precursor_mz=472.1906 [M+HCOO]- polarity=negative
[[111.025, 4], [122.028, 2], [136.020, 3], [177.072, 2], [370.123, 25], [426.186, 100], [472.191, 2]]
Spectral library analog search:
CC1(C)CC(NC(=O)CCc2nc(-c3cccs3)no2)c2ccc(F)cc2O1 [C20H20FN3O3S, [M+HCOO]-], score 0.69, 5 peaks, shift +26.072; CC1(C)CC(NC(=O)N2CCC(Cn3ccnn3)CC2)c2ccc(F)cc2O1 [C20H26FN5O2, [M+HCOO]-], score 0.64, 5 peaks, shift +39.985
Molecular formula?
C20H30FN3O4S
What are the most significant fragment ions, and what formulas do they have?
426.186 C20H29FN3O4S-, 136.020 C7H3FNO-, 111.025 C6H4FO-
Neutral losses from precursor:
CH2O2 (formic acid from the adduct) to 426.186
Tentative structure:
CCN(C1CCN(C(=O)NC2CC(C)(C)Oc3cc(F)ccc32)CC1)S(C)(=O)=O
Instrument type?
Bruker timsTOF Pro 2
Energy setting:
20/40/60 eV combined
Collision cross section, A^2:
213.4
